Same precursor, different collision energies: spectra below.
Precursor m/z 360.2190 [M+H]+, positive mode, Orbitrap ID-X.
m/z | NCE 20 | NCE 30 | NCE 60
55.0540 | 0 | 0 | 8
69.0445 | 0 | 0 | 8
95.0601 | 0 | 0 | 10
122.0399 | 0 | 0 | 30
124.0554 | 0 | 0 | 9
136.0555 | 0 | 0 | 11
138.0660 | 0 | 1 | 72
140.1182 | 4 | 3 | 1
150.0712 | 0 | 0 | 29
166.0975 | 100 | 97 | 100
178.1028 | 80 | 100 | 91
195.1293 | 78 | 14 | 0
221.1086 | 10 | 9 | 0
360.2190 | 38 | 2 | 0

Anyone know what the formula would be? C19H26FN5O
Compound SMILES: CCn1nc(C)c(NC(=O)NC2CCCN(c3ccccc3F)C2)c1C
